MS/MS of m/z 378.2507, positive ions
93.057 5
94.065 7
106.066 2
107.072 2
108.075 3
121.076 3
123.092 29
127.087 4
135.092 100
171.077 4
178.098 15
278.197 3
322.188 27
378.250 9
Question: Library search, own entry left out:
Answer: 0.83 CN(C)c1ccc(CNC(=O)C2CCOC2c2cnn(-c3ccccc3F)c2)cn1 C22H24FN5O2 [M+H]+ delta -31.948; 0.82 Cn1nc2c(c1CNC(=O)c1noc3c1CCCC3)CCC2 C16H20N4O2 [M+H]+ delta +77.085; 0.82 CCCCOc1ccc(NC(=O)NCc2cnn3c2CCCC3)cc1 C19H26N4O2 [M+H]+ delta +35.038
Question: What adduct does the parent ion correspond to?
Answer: [M+H]+
Question: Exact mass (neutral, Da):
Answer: 377.2427
Question: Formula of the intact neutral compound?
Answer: C19H31N5O3
Question: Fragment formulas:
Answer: 322.188 C15H24N5O3+, 178.098 C9H12N3O+, 135.092 C8H11N2+, 123.092 C7H11N2+, 94.065 C6H8N+
Question: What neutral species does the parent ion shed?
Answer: C4H8 (butene) to 322.188
Question: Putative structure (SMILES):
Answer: CN(C)c1ccc(CNC(=O)N2CCCC(NC(=O)OC(C)(C)C)C2)cn1
Question: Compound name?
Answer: tert-butyl N-[1-({[6-(dimethylamino)pyridin-3-yl]methyl}carbamoyl)piperidin-3-yl]carbamate
Question: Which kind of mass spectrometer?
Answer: Bruker timsTOF Pro 2
Question: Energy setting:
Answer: 20/40/60 eV combined
Question: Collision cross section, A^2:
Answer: 188.3
